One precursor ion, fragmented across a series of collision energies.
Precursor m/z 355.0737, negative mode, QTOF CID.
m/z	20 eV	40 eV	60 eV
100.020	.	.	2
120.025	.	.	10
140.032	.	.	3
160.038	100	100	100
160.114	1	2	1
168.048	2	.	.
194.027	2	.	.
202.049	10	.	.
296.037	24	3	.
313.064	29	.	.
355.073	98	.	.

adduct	[M-H]-
fragments	313.064 C14H12F3N2OS-, 296.037 C14H9F3NOS-, 160.038 C7H5F3N-
formula	C16H15F3N2O2S
smiles	CC(=O)NC(CC(=O)Nc1cccc(C(F)(F)F)c1)c1cccs1
name	3-acetamido-3-(thiophen-2-yl)-N-[3-(trifluoromethyl)phenyl]propanamide
